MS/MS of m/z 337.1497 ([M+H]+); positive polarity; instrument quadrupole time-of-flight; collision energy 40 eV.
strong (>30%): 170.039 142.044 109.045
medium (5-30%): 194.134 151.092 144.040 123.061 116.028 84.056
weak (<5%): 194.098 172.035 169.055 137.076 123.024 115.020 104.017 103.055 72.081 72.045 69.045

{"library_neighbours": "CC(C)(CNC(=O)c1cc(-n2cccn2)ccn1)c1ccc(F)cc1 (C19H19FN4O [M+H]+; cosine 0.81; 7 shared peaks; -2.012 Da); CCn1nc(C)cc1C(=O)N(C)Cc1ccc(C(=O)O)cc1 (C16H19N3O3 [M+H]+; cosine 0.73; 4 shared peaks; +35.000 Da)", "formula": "C16H21FN4OS", "diagnostic_ions": "109.045 = fluorobenzyl", "rdbe": "8", "smiles": "CC(Sc1nncn1C)C(=O)NCC(C)(C)c1ccccc1F"}
